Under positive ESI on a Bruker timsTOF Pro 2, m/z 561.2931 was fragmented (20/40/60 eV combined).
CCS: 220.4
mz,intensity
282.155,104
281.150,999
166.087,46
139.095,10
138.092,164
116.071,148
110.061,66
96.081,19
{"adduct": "[2M+H]+", "formula": "C14H20N2O4", "smiles": "c1(CC(C)C(=O)N(CC(=O)O)C2CC2)c(C)noc1C", "name": "2-{N-cyclopropyl-2-[(3,5-dimethyl-1,2-oxazol-4-yl)methyl]propanamido}acetic acid"}
